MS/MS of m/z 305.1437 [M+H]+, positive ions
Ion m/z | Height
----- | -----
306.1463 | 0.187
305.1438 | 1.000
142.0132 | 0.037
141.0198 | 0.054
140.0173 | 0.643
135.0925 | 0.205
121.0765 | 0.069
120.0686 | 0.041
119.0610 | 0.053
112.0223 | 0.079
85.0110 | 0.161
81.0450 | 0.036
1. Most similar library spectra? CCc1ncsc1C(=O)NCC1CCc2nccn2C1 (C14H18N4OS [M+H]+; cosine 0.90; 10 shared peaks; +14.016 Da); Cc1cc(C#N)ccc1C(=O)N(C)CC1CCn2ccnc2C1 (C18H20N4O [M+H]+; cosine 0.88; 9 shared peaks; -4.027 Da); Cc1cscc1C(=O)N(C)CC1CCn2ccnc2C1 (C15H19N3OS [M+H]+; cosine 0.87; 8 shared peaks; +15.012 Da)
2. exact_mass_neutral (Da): 304.1358
3. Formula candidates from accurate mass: C15H20N4OS (+2.1 ppm), C12H18F6N2 (-3.3 ppm), C12H18F2N4O3 (+5.7 ppm); 32 CHNOPSFCl formulas within 10 ppm
4. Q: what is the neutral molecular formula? C15H20N4OS
5. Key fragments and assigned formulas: 140.0173 C6H6NOS+; 135.0925 C8H11N2+; 121.0765 C7H9N2+; 119.0610 C7H7N2+; 112.0223 C5H6NS+
6. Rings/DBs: 8
7. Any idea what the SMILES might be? N(C)(CC1CCc2nccn2C1)C(=O)c1scnc1CC
8. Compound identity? 4-ethyl-N-({5H,6H,7H,8H-imidazo[1,2-a]pyridin-6-yl}methyl)-N-methyl-1,3-thiazole-5-carboxamide
9. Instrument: Bruker timsTOF Pro 2
10. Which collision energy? stepped 20/40/60 eV
11. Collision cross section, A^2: 172.2
